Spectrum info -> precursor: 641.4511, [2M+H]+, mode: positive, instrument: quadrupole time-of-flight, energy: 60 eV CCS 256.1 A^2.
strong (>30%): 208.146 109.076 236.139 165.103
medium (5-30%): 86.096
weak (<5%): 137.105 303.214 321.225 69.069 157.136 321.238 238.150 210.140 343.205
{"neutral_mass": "320.2212", "formula": "C17H28N4O2", "groups": "amide; pyrazole", "smiles": "Cc1n[nH]c(C)c1CC(C)C(=O)NC(C)C(=O)NC1CCCC1"}
